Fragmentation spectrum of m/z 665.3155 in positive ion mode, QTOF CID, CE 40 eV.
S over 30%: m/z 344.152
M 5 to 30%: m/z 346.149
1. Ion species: [2M+Na]+
2. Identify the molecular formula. C15H23N5OS
3. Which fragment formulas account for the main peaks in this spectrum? 344.152 C15H23N5NaOS+
